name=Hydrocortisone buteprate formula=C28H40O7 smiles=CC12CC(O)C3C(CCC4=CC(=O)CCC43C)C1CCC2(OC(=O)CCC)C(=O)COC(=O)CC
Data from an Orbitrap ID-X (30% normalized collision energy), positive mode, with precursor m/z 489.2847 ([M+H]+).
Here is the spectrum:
strong (>30%): 57.0332 115.0385 121.0644 267.1738 291.1740 309.1843 327.1952 345.2050
medium (5-30%): 135.0800 169.1009 185.1320 209.1322 249.1633 251.1427 268.1821 269.1896 273.1637 279.1736 281.1892 297.1854
